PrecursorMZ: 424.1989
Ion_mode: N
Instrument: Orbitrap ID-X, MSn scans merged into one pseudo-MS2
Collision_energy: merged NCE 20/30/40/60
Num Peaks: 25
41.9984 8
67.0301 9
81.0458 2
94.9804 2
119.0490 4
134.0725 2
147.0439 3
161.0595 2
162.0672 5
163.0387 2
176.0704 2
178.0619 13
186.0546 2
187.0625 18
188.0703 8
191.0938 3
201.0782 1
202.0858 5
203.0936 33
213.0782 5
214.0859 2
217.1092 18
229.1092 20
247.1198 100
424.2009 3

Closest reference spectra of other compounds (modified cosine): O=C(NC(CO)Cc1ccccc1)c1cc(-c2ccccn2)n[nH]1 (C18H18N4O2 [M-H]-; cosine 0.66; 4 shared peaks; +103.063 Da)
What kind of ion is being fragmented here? [M-H]-
Give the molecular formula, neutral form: C22H27N5O4
Label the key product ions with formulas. 247.1198 C12H15N4O2-; 229.1092 C12H13N4O-; 217.1092 C11H13N4O-; 203.0936 C10H11N4O-; 187.0625 C9H7N4O-
Any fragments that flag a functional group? 41.9984 = cyanate
Substructures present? amide; benzene ring; morpholine; pyrimidine
Give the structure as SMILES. CCOc1ccc(NC(=O)Cn2c(N3CCOCC3)nc3cc(C)n(C)c3c2=O)cc1
Library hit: 2-[5,6-DIMETHYL-2-(MORPHOLIN-4-YL)-4-OXO-3H,4H,5H-PYRROLO[3,2-D]PYRIMIDIN-3-YL]-N-(4-ETHOXYPHENYL)ACETAMIDE
